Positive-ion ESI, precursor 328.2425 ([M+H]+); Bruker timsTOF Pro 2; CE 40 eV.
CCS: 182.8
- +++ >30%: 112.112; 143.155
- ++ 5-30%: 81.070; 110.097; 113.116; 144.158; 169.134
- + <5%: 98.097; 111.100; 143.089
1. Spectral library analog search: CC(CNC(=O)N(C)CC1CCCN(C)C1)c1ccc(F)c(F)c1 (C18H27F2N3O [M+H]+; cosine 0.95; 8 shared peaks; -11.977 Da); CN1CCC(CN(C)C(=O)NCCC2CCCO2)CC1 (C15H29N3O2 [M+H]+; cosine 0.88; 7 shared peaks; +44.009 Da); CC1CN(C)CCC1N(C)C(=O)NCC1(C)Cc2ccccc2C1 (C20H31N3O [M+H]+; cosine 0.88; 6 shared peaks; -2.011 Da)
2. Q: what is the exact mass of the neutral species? 327.2344
3. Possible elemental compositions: C12H28F3N7 (-1.8 ppm), C17H33N3OS (+2.4 ppm), C19H31F2NO (-6.6 ppm), C10H30FN9S (+7.1 ppm); 10 CHNOPSFCl formulas within 10 ppm
4. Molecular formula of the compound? C17H33N3OS
5. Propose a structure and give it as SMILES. CCSC1CCCC(NC(=O)N(C)CC2CCCN(C)C2)C1
